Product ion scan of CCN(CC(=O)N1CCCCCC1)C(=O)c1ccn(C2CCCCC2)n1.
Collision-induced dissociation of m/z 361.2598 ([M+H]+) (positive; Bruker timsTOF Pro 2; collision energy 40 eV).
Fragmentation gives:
strong (>30%): 95.024 152.082
medium (5-30%): 177.103 180.078
